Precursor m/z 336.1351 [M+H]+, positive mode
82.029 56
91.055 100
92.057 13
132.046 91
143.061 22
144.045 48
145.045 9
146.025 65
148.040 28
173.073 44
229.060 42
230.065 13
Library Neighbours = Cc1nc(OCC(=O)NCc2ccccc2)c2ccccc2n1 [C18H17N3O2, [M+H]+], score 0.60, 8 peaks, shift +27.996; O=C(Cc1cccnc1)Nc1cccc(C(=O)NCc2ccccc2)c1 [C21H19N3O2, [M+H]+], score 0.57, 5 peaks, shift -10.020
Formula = C19H17N3O3
Fragments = 146.025 C8H4NO2+; 132.046 C8H6NO+; 91.055 C7H7+
Diagnostic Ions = 91.055 = benzyl/tropylium
Smiles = Cc1cc(C(=O)Nc2ccccc2C(=O)NCc2ccccc2)on1
Instrument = Bruker timsTOF Pro 2
Collision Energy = 40 eV
Ccs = 257.4
